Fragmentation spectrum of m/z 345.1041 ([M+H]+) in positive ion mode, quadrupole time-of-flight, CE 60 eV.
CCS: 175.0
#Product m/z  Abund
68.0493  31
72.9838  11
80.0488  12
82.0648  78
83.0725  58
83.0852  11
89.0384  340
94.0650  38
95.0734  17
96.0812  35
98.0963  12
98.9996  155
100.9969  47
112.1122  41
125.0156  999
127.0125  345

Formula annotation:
C15H21ClN2O3S
Deduced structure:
Cc1cc(Cl)ccc1S(=O)(=O)N1CCCC(CC(N)=O)CC1
